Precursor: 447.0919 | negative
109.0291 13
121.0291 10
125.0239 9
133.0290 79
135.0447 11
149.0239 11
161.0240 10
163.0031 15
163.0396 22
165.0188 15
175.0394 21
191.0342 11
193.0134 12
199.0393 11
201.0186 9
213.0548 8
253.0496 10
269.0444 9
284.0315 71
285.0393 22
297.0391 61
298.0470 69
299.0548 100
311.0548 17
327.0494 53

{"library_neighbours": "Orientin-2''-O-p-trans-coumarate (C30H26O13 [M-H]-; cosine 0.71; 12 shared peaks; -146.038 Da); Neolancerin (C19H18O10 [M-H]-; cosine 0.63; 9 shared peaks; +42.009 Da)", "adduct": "[M-H]-", "formula": "C21H20O11", "fragments": "299.0548 C16H11O6-; 298.0470 C16H10O6-; 297.0391 C16H9O6-; 284.0315 C15H8O6-; 133.0290 C8H5O2-", "class": "Flavonoids / Flavonoid glycosides", "np_class": "Shikimates and Phenylpropanoids; Flavonoids; Flavones", "smiles": "O=c1cc(-c2ccc(O)c(O)c2)oc2c(C3OC(CO)C(O)C(O)C3O)c(O)cc(O)c12", "name": "Orientin", "reported_from": "Passiflora incarnata, Vitex polygama, Trollius chinensis, Retama sphaerocarpa, among others", "instrument": "Orbitrap ID-X", "collision_energy": "NCE 60"}
